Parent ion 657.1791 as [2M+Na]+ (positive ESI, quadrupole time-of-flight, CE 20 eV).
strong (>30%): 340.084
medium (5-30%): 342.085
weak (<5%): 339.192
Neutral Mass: 317.0946
Formula: C14H15N5O2S
